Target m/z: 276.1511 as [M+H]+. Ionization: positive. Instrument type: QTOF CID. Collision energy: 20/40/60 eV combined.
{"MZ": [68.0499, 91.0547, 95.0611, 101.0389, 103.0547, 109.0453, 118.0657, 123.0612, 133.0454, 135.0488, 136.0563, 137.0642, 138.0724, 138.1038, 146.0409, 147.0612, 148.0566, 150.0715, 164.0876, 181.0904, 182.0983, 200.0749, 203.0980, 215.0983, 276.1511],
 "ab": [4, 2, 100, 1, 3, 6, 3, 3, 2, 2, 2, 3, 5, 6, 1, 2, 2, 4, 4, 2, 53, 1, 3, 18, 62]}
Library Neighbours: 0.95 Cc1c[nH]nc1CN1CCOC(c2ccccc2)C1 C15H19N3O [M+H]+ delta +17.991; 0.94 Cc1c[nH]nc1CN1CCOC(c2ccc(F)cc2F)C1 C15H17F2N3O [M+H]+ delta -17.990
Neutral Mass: 275.1434
Candidate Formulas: C15H18FN3O (+1.6 ppm), C13H23FNO2P (-4.4 ppm), C15H21N3S (-6.5 ppm); 12 CHNOPSFCl formulas within 10 ppm
Formula: C15H18FN3O
Precursor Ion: C15H19FN3O+
Fragments: 215.0983 C13H12FN2+; 182.0983 C10H13FNO+; 164.0876 C10H11FN+; 150.0715 C9H9FN+; 138.0724 C8H9FN+; 109.0453 C7H6F+; 103.0547 C8H7+; 68.0499 C4H6N+
Diagnostic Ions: 109.0453 = fluorobenzyl
Rdbe: 8
Groups: tertiary amine, benzene ring, morpholine, pyrazole, aryl fluoride
Smiles: c1(F)ccccc1C1CN(Cc2n[nH]cc2C)CCO1
